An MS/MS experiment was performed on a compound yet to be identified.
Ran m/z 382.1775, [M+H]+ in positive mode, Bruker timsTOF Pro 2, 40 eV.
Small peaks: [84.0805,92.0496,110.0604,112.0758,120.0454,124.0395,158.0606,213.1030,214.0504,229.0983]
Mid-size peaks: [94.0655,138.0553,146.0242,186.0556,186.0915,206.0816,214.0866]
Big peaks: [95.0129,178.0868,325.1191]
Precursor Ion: C21H24N3O4+
Fragments: 325.1191 C18H17N2O4+; 214.0866 C13H12NO2+; 206.0816 C11H12NO3+; 186.0915 C12H12NO+; 178.0868 C10H12NO2+; 138.0553 C7H8NO2+; 95.0129 C5H3O2+; 94.0655 C6H8N+
Formula: C21H23N3O4
Rdbe: 12
Groups: amide; benzene ring; piperidine; furan
Smiles: O=C(NC1CC1)c1cccc(NC(=O)C2CCCN(C(=O)c3ccco3)C2)c1
Name: N-[3-(cyclopropylcarbamoyl)phenyl]-1-(furan-2-carbonyl)piperidine-3-carboxamide
